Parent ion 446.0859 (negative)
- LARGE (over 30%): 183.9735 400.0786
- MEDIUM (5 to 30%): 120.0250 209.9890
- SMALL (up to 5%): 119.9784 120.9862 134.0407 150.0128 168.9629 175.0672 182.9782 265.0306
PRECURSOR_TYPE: [M+HCOO]-. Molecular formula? C19H17ClFN5S. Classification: Organoheterocyclic compounds > Piperidines > Benzylpiperidines. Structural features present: tertiary amine, nitrile, benzene ring, piperidine, thiophene, pyrimidine, aryl fluoride. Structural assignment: N#Cc1cc(CN2CCC(Nc3ncnc4sc(Cl)cc34)CC2)ccc1F. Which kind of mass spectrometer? Orbitrap ID-X. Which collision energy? merged NCE 15/20/60.
